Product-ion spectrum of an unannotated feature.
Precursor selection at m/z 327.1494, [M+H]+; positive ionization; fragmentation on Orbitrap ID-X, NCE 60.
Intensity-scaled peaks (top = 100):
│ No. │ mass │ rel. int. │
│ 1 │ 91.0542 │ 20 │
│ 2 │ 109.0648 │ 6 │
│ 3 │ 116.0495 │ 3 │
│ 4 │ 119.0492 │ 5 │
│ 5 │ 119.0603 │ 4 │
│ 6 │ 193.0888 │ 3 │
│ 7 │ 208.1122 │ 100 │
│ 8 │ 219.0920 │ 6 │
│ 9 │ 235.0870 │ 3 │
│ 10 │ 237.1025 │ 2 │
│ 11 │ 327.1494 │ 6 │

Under [M+H]+, neutral M equals 327.1494 - 1.0073 = 326.1421 Da.
Neutral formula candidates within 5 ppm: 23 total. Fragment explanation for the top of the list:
C22H18N2O +0.6 ppm, 100%
C12H16F2N8O +1.9 ppm, 100%
C19H19FN2O2 -2.9 ppm, 100%
Tie-break: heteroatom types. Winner C22H18N2O (+0.6 ppm, RDBE 15); runner-up C12H16F2N8O needs more element kinds.
Here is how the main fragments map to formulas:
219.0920 C15H11N2+, loss of C7H8O
119.0603 C7H7N2+, loss of C15H12O
91.0542 C7H7+, loss of C15H12N2O
Pretty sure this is Cc1cccc(-n2c(-c3ccccc3C)nc3ccccc3c2=O)c1 - formula checks out as C22H18N2O.
